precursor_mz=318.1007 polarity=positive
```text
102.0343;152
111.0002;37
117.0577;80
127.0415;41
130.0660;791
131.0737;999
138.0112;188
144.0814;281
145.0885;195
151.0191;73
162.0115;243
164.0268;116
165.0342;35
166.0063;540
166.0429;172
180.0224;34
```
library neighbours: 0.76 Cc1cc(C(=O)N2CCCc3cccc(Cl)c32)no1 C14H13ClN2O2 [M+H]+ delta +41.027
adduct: [M+H]+
candidate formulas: C16H16ClN3O2 (+1.0 ppm), C11H21F2NO3S2 (+1.0 ppm), C11H22ClFNO4P (-7.8 ppm), C9H15N7O4S (+8.8 ppm); 55 CHNOPSFCl formulas within 10 ppm
formula: C16H16ClN3O2
precursor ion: C16H17ClN3O2+
fragments: 166.0429 C9H9ClN+, 166.0063 C8H5ClNO+, 162.0115 C9H5ClN+, 145.0885 C10H11N+, 144.0814 C10H10N+, 138.0112 C7H5ClN+, 131.0737 C9H9N+, 130.0660 C9H8N+
rdbe: 10
smiles: Cn1nc(C(=O)N2CC(C)(C)c3c(Cl)cccc32)ccc1=O
instrument: Bruker timsTOF Pro 2
collision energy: 60 eV
ccs: 179.8
